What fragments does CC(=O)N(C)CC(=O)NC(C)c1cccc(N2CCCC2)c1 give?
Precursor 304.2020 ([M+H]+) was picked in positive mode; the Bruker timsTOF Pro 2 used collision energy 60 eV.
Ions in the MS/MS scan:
77.0391 17
103.0547 24
104.0572 15
105.0702 18
117.0577 18
118.0663 13
130.0657 28
132.0812 37
144.0814 14
146.0969 23
172.1124 100
174.1280 36
